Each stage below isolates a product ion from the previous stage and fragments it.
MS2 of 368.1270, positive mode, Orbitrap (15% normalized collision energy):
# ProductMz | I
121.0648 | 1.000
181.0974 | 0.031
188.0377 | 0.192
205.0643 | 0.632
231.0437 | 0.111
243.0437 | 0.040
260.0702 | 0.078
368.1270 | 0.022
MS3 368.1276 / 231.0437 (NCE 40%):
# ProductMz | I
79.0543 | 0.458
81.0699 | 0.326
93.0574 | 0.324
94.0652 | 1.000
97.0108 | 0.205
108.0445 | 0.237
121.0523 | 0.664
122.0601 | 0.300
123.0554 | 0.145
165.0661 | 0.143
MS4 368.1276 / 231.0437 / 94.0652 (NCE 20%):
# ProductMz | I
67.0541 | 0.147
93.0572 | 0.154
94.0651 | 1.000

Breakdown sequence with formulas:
C16H22N3O5S+, minus C8H11NO gives C8H11N2O4S+, minus C2H3NO4S gives C6H8N+
Question: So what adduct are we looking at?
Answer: [M+H]+
Question: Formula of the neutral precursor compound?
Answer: C16H21N3O5S
Question: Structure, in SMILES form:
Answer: COc1ccc(CNC(=O)N2CC3(C2)C(C(N)=O)CCS3(=O)=O)cc1
